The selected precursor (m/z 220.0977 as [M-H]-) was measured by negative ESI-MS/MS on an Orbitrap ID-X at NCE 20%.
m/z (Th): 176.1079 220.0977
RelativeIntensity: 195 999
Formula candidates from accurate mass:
C10H17F2NS (0.0 ppm), C12H15NO3 (-1.0 ppm), C7H16ClN5O (+2.9 ppm), C6H16N5O2P (+3.7 ppm)
Which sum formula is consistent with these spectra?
C12H15NO3
Elucidated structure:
CC1(C)CCc2[nH]c(=O)c(C(=O)O)cc2C1
